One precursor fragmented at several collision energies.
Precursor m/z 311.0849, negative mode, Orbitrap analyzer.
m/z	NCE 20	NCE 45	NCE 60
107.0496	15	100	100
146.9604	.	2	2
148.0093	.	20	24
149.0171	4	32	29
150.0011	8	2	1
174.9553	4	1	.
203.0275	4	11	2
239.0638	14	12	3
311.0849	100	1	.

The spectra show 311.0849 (C17H15N2O2S-) as the strongest signal at low energy, with 107.0496 (C7H7O-) taking its place at high energy.
Q: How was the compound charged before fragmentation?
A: [M-H]-
Q: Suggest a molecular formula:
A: C17H16N2O2S
Q: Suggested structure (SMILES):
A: Cc1ccccc1OC(C)C(=O)Nc1nc2ccccc2s1
